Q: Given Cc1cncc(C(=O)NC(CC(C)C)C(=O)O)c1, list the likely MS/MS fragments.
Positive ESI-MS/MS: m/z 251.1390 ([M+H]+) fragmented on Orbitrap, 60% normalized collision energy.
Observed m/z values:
70.0650(0.22) C4H8N+ / 92.0494(0.14) C6H6N+ / 93.0572(1.00) C6H7N+ / 94.0650(0.49) C6H8N+ / 110.0599(0.15) C6H8NO+ / 120.0681(0.14) C7H8N2+ / 122.0599(0.44) C7H8NO+ / 137.0709(0.31) C7H9N2O+ / 148.0630(0.42) C8H8N2O+ / 149.0709(0.54) C8H9N2O+ / 161.0709(0.14) C9H9N2O+ / 205.1337(0.11) C12H17N2O+.
